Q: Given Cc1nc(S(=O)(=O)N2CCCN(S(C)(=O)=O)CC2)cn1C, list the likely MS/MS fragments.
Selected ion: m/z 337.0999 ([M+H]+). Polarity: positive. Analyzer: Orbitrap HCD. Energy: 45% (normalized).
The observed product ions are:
#MZ|intensity %
337.1002|27
177.0694|21
177.0329|100
163.0536|13
99.0916|22
98.0838|24
97.0759|13
42.0338|22
